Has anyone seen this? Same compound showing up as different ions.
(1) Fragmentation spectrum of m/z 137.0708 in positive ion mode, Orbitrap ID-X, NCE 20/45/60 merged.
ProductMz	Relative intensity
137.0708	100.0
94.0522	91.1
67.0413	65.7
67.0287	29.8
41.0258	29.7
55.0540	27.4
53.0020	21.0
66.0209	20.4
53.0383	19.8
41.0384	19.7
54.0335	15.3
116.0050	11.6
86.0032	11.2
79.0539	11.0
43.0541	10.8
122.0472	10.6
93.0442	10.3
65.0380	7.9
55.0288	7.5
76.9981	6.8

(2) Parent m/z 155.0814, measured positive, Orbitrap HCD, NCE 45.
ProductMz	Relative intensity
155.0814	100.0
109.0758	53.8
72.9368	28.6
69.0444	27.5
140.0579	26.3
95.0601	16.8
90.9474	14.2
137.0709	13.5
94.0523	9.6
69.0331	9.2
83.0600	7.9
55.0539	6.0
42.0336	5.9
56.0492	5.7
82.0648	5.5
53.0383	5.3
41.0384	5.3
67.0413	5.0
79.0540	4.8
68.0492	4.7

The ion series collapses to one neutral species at 154.0741 from 137.0708 as [M+H-H2O]+, 154.0741 from 155.0814 as [M+H]+.
Question: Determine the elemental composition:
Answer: C7H10N2O2
Question: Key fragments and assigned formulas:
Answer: from the [M+H]+ precursor, 140.0579 C6H8N2O2+; 137.0709 C7H9N2O+; 109.0758 C6H9N2+; 95.0601 C5H7N2+; 69.0444 C3H5N2+
Question: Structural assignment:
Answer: CC(C)c1cc(C(=O)O)n[nH]1
